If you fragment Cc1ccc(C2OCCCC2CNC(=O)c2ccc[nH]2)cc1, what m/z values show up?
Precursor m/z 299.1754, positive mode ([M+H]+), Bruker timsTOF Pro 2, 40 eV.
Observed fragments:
94.0294(100) [C5H4NO+]
105.0703(12) [C8H9+]
123.0555(2) [C6H7N2O+]
128.0628(6) [C10H8+]
129.0698(4) [C10H9+]
142.0787(3) [C11H10+]
143.0861(17) [C11H11+]
145.1017(4) [C11H13+]
156.0942(4) [C12H12+]
171.1171(3) [C13H15+]
CCS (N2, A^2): 175.2
